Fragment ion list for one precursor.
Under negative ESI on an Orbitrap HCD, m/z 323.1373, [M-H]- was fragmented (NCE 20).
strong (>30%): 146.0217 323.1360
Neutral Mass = 324.1449
Precursor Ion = C17H18F3N2O-
Fragments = 146.0217 C6H3F3N-
Formula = C17H19F3N2O
Rdbe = 8
Groups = urea; benzene ring; aryl fluoride
Smiles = O=C(Nc1ccc(F)c(F)c1F)NC12CC3CC(CC(C3)C1)C2
